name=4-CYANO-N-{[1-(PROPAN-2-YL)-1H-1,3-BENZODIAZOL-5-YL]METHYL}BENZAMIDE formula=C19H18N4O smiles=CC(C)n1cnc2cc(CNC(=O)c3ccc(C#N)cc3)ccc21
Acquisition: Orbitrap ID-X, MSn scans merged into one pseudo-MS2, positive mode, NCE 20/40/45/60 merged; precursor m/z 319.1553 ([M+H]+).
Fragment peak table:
131.0602 999 C8H7N2+
277.1083 375 C16H13N4O+
104.0493 312 C7H6N+
77.0384 285 C6H5+
51.0229 223
95.0490 137
132.0681 120 C8H8N2+
319.1554 86 C19H19N4O+
119.0602 79 C7H7N2+
105.0446 63
78.0337 38
65.0385 34
130.0287 25 C8H4NO+
96.0443 22
91.0540 22 C7H7+
53.0385 21
